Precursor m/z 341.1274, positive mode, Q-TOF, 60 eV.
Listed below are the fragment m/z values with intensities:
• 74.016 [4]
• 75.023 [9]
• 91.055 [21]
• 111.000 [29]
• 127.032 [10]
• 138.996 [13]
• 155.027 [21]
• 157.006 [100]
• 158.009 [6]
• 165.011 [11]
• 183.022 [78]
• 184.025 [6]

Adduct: [M+H]+
Formula: C16H21ClN2O4
Smiles: COCC1(C(N)=O)CCCN1Cc1cc2c(cc1Cl)OCCO2
Name: 1-[(7-chloro-2,3-dihydro-1,4-benzodioxin-6-yl)methyl]-2-(methoxymethyl)pyrrolidine-2-carboxamide
